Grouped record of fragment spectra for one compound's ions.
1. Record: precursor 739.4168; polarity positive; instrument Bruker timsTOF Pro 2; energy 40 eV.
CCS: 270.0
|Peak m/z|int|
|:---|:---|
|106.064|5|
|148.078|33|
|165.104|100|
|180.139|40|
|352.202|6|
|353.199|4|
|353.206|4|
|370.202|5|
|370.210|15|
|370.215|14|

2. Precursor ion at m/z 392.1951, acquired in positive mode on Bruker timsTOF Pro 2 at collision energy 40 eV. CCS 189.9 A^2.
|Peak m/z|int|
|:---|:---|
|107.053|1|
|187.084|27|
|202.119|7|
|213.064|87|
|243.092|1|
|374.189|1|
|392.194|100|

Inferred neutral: 369.2048 from 739.4168 as [2M+H]+; 369.2059 from 392.1951 as [M+Na]+
Elemental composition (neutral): C21H27N3O3
Main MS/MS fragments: from the [M+Na]+ precursor, 213.064 C10H10N2NaO2+; 187.084 C9H12N2NaO+
Suggested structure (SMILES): CC(=O)Nc1cccc(CNC(=O)NCC(CO)Cc2ccc(C)cc2)c1
